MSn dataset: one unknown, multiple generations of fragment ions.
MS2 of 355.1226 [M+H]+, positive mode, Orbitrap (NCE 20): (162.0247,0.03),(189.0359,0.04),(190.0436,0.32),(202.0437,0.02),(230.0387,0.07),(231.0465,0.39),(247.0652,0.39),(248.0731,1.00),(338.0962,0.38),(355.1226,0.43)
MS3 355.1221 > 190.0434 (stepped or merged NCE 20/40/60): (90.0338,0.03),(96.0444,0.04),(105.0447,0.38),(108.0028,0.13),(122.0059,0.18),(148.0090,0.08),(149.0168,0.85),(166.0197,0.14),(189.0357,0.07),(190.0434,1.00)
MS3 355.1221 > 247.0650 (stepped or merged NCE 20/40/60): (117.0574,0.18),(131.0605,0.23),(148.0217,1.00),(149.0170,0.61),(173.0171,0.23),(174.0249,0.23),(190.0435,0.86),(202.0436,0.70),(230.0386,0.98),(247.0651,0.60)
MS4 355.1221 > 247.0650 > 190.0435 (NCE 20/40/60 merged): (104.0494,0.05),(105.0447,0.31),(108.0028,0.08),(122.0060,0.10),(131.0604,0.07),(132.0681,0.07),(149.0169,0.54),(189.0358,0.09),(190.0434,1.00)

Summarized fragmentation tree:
C18H19N4O2S+ -(C9H11NO2)-> C9H8N3S+
C18H19N4O2S+ -(C7H8O)-> C11H11N4OS+ -(C2H3NO)-> C9H8N3S+
Formula: C18H18N4O2S
Smiles: Cc1ccccc1OCc1nnc(SCC(N)=O)n1-c1ccccc1
Name: A2ti-2
